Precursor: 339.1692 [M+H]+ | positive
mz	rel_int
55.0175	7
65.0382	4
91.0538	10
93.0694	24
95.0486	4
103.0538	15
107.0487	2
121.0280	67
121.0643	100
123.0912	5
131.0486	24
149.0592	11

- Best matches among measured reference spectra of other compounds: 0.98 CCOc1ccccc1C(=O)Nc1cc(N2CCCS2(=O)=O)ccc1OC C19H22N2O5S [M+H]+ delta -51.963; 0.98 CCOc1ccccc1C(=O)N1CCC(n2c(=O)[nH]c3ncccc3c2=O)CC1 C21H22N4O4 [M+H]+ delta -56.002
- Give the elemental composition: C20H22N2O3
- Identify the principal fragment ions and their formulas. 121.0643 C8H9O+, 121.0280 C7H5O2+, 93.0694 C7H9+
- SMILES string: c1ccc(NC(=O)c2ccccc2OCC)c(C)c1NC(=O)C1CC1
- What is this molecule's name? N-{3-[(cyclopropylcarbonyl)amino]-2-methylphenyl}-2-ethoxybenzamide
- MS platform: Orbitrap ID-X
- CE: 60% (normalized)
